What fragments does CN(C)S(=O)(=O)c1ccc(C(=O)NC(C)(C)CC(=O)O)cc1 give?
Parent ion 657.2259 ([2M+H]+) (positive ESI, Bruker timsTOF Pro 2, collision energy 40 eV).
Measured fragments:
(83.049 14) | (212.038 31) | (311.106 100)
Ion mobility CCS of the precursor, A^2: 242.5
